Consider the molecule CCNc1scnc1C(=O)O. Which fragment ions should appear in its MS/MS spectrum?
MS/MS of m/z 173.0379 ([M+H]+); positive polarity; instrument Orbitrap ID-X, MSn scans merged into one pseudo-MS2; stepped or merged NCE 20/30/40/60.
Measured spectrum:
mz | 137.0167 | 173.0378 | 155.0272 | 103.0290 | 76.0181 | 126.9960 | 121.0396 | 55.0289
relative abundance | 100 | 34 | 31 | 19 | 13 | 12 | 11 | 8
label | C6H5N2S+ | C6H9N2O2S+ | C6H7N2OS+ | - | - | C4H3N2OS+ | - | -
